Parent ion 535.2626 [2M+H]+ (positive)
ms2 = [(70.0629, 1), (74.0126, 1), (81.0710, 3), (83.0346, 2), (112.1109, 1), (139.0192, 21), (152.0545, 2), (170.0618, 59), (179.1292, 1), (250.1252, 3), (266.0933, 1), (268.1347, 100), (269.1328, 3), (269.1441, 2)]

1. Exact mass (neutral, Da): 267.1271
2. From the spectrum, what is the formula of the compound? C14H18FNO3
3. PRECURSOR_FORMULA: C28H37F2N2O6+
4. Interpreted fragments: 268.1347 C14H19FNO3+, 139.0192 C7H4FO2+
5. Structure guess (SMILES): CN(C(=O)c1ccc(O)cc1F)C1CCC(O)CC1
6. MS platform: Bruker timsTOF Pro 2
7. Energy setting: 20/40/60 eV combined
8. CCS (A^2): 225.8
